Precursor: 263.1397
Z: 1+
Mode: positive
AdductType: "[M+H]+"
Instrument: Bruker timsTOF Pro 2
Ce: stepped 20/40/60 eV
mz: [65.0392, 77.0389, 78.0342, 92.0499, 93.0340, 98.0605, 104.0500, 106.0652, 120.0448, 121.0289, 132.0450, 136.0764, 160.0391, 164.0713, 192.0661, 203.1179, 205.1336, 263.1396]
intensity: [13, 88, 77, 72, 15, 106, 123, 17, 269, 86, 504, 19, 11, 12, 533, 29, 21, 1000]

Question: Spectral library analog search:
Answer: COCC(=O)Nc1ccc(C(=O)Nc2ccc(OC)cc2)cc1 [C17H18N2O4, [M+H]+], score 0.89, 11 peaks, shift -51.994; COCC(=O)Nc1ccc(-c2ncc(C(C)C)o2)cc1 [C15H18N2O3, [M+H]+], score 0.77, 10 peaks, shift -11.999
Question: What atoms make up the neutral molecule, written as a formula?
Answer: C14H18N2O3
Question: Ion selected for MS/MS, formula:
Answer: C14H19N2O3+
Question: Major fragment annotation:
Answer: 192.0661 C10H10NO3+, 132.0450 C8H6NO+, 120.0448 C7H6NO+, 104.0500 C7H6N+, 98.0605 C5H8NO+, 92.0499 C6H6N+, 78.0342 C5H4N+, 77.0389 C6H5+
Question: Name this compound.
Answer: 2-methoxy-N-[4-(pyrrolidine-1-carbonyl)phenyl]acetamide
Question: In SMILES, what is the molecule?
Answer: COCC(=O)Nc1ccc(C(=O)N2CCCC2)cc1
